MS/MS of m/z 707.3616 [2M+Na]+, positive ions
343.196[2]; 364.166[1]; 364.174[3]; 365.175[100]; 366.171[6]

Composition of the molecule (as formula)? C19H23FN4O
What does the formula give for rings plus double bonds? 10
Instrument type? Bruker timsTOF Pro 2
Which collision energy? 20 eV
Collision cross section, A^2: 269.8
